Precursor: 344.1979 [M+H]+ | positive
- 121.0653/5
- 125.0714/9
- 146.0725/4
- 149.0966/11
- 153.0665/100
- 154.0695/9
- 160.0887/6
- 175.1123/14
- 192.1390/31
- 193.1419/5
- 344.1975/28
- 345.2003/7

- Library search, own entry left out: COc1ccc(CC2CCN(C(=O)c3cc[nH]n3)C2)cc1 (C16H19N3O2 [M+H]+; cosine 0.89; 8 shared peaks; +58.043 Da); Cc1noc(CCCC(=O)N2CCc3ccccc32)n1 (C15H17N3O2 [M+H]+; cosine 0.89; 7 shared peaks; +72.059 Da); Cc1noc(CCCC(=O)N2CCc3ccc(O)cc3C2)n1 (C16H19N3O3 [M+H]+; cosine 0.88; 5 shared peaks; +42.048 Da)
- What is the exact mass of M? 343.1896
- Formula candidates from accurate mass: C13H31Cl2N5O (+0.2 ppm), C19H25N3O3 (+3.0 ppm), C19H25F4N (-4.9 ppm), C14H26ClN7O (+5.5 ppm), C12H30FN5OS2 (+8.9 ppm); 39 CHNOPSFCl formulas within 10 ppm
- Suggest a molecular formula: C19H25N3O3
- Number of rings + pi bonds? 9
- Substructure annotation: amide; methoxy; benzene ring
- What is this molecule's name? 1-(6-methoxy-1,3-dimethyl-1,2,3,4-tetrahydroisoquinolin-2-yl)-4-(3-methyl-1,2,4-oxadiazol-5-yl)butan-1-one
- Structure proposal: COc1ccc2c(c1)CC(C)N(C(=O)CCCc1nc(C)no1)C2C
- Instrument: Bruker timsTOF Pro 2
- CE: stepped 20/40/60 eV
- Collision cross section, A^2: 185.9
